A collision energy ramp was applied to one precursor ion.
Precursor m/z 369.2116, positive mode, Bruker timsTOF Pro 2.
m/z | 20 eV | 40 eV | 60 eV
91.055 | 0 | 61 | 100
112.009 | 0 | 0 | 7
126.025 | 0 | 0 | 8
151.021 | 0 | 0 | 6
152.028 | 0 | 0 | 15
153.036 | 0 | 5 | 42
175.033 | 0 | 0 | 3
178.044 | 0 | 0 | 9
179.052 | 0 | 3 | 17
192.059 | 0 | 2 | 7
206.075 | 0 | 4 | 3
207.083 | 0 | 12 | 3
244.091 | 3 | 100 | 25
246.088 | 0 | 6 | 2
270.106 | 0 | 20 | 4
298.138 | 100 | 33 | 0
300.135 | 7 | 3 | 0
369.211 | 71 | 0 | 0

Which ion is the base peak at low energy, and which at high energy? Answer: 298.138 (C17H20N3S+) and 91.055 (C7H7+), respectively.
State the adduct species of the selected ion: [M+H]+
Fragmentation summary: 298.138 C17H20N3S+; 270.106 C15H16N3S+; 244.091 C13H14N3S+; 207.083 C10H13N3S+; 179.052 C8H9N3S+; 153.036 C6H7N3S+; 152.028 C6H6N3S+; 91.055 C7H7+
Which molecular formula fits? C21H28N4S
State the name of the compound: 1-[6-(benzylsulfanyl)pyrazin-2-yl]-4-(pyrrolidin-1-yl)azepane
Proposed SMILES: c1ccc(CSc2cncc(N3CCCC(N4CCCC4)CC3)n2)cc1
